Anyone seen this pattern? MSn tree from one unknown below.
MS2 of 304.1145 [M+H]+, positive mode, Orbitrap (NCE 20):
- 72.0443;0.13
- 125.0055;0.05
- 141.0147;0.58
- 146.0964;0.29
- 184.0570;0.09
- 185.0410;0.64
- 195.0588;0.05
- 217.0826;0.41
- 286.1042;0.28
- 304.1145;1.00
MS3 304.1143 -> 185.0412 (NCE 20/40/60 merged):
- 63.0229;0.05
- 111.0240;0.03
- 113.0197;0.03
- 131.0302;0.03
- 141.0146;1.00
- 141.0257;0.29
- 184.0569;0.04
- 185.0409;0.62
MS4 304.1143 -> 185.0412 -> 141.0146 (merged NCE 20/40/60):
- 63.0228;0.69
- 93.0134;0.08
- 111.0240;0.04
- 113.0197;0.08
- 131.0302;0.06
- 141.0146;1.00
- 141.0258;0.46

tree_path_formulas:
C17H16F2NO2+ -(C8H9N)-> C9H7F2O2+ -(C2H4O)-> C7H3F2O+
Empirical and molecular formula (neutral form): C17H15F2NO2
Can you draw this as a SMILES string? O=C(c1c(F)cccc1F)N1CCOC(c2ccccc2)C1
